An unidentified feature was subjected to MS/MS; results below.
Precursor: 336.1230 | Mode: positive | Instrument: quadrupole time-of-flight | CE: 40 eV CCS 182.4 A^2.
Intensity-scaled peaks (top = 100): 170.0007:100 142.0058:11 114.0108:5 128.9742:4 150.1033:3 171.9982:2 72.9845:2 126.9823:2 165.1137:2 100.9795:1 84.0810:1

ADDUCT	[M+H]+
FORMULA	C15H18ClN5O2
GROUPS	amide, methoxy, pyridine, piperidine, aryl chloride
SMILES	COc1ncc(C(=O)N2CCCCC2c2n[nH]c(C)n2)cc1Cl
NAME	3-chloro-2-methoxy-5-[2-(5-methyl-1H-1,2,4-triazol-3-yl)piperidine-1-carbonyl]pyridine
